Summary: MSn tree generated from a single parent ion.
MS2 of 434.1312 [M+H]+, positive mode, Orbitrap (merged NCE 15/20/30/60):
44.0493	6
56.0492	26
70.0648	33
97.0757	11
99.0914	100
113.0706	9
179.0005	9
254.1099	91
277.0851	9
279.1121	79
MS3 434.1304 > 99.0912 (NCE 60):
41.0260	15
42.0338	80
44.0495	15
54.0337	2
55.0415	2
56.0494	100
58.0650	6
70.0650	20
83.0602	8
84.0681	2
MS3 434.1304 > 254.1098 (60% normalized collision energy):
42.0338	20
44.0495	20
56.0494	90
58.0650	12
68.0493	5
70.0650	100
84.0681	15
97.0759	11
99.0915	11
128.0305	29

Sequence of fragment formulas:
C19H19ClF2N7O+ -(C14H8ClF2N5O)-> C5H11N2+
C19H19ClF2N7O+ -(C7H5ClN4)-> C12H14F2N3O+
1. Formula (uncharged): C19H18ClF2N7O
2. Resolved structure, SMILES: O=C(Nc1c(F)cccc1F)N1CCN(Cc2nnnn2-c2ccc(Cl)cc2)CC1
